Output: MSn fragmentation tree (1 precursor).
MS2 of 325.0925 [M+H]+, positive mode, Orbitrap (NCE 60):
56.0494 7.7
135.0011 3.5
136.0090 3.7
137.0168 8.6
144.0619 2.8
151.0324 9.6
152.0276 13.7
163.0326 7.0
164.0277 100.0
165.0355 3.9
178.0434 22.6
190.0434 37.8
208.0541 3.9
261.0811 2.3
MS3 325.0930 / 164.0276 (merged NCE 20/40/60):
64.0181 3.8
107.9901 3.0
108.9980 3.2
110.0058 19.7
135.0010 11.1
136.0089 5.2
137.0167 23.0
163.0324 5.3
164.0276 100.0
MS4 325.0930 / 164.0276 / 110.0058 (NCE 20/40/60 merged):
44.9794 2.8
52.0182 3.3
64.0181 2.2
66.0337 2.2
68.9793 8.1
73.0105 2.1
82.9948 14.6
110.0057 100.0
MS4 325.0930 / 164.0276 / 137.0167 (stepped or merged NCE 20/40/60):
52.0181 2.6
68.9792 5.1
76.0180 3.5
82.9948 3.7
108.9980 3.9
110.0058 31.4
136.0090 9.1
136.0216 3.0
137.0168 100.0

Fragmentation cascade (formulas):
C14H15F2N4OS+, minus C7H9F2NO gives C7H6N3S+, minus C2H2N2 gives C5H4NS+
C14H15F2N4OS+, minus C7H9F2NO gives C7H6N3S+, minus CHN gives C6H5N2S+
FORMULA	C14H14F2N4OS
SMILES	C1C(NC(=O)C2CC(F)(F)C2)CN1c1ncnc2ccsc12
